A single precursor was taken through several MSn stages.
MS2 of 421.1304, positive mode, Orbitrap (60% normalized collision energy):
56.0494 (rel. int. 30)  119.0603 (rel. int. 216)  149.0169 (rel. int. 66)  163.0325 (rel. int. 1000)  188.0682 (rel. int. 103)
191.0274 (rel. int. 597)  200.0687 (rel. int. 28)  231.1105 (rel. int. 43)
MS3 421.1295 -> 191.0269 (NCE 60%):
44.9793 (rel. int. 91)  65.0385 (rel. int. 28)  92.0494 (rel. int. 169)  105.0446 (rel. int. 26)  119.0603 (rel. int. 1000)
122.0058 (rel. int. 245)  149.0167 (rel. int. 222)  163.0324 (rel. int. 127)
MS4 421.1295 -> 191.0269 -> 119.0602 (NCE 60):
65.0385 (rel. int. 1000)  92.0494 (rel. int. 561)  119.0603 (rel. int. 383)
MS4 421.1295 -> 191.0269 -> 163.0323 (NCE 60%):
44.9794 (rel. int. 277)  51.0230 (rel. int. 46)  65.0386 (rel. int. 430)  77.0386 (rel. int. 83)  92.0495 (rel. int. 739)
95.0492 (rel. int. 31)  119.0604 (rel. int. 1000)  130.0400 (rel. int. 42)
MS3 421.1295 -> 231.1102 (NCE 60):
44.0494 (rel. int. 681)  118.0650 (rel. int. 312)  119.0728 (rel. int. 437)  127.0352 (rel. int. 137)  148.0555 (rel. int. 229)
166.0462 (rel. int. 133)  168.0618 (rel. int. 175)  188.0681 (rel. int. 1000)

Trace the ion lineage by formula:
C20H20F3N4OS+ -(C11H13F3N2)-> C9H7N2OS+ -(C2OS)-> C7H7N2+
C20H20F3N4OS+ -(C11H13F3N2)-> C9H7N2OS+ -(CO)-> C8H7N2S+
C20H20F3N4OS+ -(C9H6N2OS)-> C11H14F3N2+
How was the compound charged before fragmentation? [M+H]+. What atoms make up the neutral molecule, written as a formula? C20H19F3N4OS. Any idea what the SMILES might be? O=C(CSc1nc2ccccc2[nH]1)N1CCN(c2cccc(C(F)(F)F)c2)CC1.
